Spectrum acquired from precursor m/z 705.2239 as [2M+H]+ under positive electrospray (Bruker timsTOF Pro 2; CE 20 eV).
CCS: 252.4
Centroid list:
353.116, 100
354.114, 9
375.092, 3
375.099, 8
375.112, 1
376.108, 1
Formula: C17H13FN6O2
MS2 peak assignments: 353.116 C17H14FN6O2+
In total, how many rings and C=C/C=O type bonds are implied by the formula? 14
